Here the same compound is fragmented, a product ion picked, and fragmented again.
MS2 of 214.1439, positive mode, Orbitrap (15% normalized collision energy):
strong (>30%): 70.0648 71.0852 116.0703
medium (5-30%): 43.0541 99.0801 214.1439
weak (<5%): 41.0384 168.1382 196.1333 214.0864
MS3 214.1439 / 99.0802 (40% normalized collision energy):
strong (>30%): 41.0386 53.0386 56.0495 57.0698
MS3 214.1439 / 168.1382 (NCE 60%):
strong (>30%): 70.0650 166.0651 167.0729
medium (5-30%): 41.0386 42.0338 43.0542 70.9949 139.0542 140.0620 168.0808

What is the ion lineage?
C11H20NO3+, minus C5H9NO2 gives C6H11O+
C11H20NO3+, minus CH2O2 gives C10H18NO+
Q: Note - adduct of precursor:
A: [M+H]+
Q: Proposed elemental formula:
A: C11H19NO3
Q: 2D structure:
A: CC(C)C(C)C(=O)NC1(C(=O)O)CCC1
